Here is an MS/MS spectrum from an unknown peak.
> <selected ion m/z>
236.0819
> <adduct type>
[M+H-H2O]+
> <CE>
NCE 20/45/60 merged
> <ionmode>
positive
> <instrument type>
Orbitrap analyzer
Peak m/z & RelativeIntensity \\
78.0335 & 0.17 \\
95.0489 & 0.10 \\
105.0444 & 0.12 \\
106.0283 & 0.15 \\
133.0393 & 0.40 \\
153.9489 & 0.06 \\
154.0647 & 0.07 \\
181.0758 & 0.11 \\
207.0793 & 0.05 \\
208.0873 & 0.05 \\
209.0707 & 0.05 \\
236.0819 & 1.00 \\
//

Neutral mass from [M+H-H2O]+: 236.0819 + 17.0033 = 253.0852 Da.
8 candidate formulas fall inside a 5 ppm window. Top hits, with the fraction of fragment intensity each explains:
C14H11N3O2 +0.2 ppm, 95%
C6H13ClFN7O -0.9 ppm, 52%
C11H12FN3O3 -4.3 ppm, 83%
We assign C14H11N3O2, which fits the MS/MS peaks best (+0.2 ppm; RDBE = 11).
Candidate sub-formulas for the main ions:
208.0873 C13H10N3+, loss of carbon monoxide (CO)
207.0793 C13H9N3+, loss of CHO
78.0335 C5H4N+, loss of C9H6N2O
Answer: C14H11N3O2, O=C(O)c1c[nH]cc1-c1cnn(-c2ccccc2)c1
